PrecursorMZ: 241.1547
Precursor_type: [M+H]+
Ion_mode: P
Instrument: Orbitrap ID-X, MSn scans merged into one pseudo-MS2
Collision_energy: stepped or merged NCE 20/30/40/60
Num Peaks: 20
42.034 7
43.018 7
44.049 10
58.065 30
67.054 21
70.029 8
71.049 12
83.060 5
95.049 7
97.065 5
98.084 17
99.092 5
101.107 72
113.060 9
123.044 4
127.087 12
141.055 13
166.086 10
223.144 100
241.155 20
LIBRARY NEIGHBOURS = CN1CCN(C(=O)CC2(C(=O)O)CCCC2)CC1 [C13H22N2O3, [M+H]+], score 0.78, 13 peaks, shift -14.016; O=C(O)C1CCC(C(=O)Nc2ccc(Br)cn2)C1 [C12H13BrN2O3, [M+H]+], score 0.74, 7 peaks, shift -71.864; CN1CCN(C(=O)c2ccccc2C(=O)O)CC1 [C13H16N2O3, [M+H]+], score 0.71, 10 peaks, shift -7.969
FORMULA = C12H20N2O3
FRAGMENTS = 223.144 C12H19N2O2+; 101.107 C5H13N2+; 98.084 C5H10N2+; 67.054 C5H7+; 58.065 C3H8N+
NEUTRAL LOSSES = H2O (water) to 223.144
GROUPS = carboxylic acid, amide, tertiary amine, piperazine
SMILES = CN1CCN(C(=O)C2C(C(=O)O)C2(C)C)CC1
NAME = (1R,3R)-2,2-dimethyl-3-(4-methylpiperazine-1-carbonyl)cyclopropane-1-carboxylic acid
